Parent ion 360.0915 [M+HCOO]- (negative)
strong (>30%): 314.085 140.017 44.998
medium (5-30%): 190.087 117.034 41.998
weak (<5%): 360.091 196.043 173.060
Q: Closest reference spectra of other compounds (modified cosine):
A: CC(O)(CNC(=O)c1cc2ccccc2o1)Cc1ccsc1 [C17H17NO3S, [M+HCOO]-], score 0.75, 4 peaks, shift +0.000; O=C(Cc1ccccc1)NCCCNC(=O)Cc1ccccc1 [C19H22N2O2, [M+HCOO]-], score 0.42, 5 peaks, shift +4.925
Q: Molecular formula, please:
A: C17H17NO3S
Q: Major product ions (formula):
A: 314.085 C17H16NO3S-; 190.087 C11H12NO2-; 140.017 C6H6NOS-; 117.034 C8H5O-; 41.998 CNO-
Q: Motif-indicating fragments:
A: 41.998 = cyanate
Q: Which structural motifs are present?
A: amide; alcohol; benzene ring; furan; thiophene
Q: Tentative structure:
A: O=C(Cc1cccs1)NCCC(O)c1cc2ccccc2o1
Q: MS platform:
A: Orbitrap ID-X
Q: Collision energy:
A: stepped or merged NCE 15/20/60
